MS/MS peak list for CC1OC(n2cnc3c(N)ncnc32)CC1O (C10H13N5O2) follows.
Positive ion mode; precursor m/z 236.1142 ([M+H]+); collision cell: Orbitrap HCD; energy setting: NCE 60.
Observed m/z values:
msms = [
    (137.0459,8),
    (136.0618,100),
    (119.0353,12),
    (94.0399,5),
    (57.0334,7),
    (55.0542,3)
]
